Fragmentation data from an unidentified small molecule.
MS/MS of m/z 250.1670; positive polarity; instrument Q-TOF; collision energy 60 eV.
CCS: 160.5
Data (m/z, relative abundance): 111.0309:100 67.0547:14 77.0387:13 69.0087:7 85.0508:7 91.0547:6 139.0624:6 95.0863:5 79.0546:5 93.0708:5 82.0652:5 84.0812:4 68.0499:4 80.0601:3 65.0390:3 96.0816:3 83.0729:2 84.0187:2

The [M+H]+ assignment implies a neutral mass of 250.1670 - 1.0073 = 249.1597 Da.
Considering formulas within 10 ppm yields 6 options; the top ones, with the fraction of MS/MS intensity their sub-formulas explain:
C9H20FN5O2 -1.5 ppm, 81%
C12H19N5O +3.1 ppm, 100%
C10H24N3O2P -3.6 ppm, 78%
Assigned: C12H19N5O; ppm error +3.1; rings + double bonds 6.
Top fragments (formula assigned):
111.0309 C3H3N4O+, loss of C9H17N
85.0508 C2H5N4+, loss of C10H15NO
77.0387 C6H5+, loss of C6H15N5O
69.0087 C2HN2O+, loss of C10H19N3
67.0547 C5H7+, loss of C7H13N5O
Explained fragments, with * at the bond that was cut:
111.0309 *C(=O)Nc1cn(*)nn1
85.0508 *Nc1cn(*)nn1
The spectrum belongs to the C12H19N5O compound CCn1cc(NC(=O)N2CCCC3(CC3)C2)nn1.
